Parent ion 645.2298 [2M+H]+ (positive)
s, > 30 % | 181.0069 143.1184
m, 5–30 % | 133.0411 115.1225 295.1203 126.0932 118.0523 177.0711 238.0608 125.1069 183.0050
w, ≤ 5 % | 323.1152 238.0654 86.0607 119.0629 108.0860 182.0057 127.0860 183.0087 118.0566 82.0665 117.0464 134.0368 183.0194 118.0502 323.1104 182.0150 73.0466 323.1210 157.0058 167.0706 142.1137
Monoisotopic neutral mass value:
322.1100
Formula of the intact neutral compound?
C14H18N4O3S
Assigned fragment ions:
181.0069 C7H5N2O2S+, 143.1184 C7H15N2O+, 115.1225 C6H15N2+
Annotated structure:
CN1CCN(S(=O)(=O)c2c[nH]c3ncccc23)C(C)(C)C1=O
MS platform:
Bruker timsTOF Pro 2
Collision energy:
60 eV
CCS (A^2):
239.3
